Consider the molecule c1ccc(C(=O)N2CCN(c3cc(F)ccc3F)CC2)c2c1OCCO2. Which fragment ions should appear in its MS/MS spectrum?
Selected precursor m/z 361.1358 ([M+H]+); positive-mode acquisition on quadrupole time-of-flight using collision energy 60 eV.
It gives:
77.0393 <19%>, 79.0185 <4%>, 79.0550 <15%>, 91.0181 <3%>, 93.0338 <4%>, 107.0130 <98%>, 107.0495 <22%>, 109.0289 <2%>, 119.0133 <3%>, 121.0287 <8%>, 135.0445 <13%>, 137.0236 <9%>, 163.0395 <100%>
